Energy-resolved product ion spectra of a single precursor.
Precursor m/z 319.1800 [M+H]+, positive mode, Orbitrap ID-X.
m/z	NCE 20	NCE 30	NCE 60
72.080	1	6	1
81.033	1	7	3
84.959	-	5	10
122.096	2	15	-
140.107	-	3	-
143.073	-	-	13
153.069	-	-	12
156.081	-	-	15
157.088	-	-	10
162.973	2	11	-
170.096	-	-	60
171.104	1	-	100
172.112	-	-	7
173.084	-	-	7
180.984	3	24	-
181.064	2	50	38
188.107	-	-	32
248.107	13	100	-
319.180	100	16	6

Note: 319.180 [C21H23N2O+] is the top peak at low CE, replaced by 171.104 [C12H13N+] once the energy is high.
Q: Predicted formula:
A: C21H22N2O
Q: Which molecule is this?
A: N-(2,6-dimethylphenyl)-2-ethyl-3-methylquinoline-4-carboxamide
Q: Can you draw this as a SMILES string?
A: CCc1nc2ccccc2c(C(=O)Nc2c(C)cccc2C)c1C
